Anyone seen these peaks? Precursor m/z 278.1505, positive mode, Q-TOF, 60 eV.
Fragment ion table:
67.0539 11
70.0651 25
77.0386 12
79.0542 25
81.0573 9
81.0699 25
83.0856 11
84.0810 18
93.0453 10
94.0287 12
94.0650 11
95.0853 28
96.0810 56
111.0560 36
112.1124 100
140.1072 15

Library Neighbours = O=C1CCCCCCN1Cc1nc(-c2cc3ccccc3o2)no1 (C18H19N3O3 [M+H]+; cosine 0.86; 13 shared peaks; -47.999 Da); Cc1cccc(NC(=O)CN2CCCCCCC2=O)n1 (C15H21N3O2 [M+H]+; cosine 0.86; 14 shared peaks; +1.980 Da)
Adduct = [M+H]+
Candidate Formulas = C14H19N3O3 (+2.1 ppm), C12H21F2N3S (+2.9 ppm), C13H24ClNO3 (-4.5 ppm), C12H16FN7 (-6.8 ppm), C14H22ClF2N (+8.4 ppm); 11 CHNOPSFCl formulas within 10 ppm
Formula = C14H19N3O3
Precursor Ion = C14H20N3O3+
Fragments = 112.1124 C7H14N+; 111.0560 C5H7N2O+; 96.0810 C6H10N+
Smiles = O=C(CN1CCCCCCC1=O)Nc1ncccc1O
Name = N-(3-hydroxypyridin-2-yl)-2-(2-oxoazocan-1-yl)acetamide
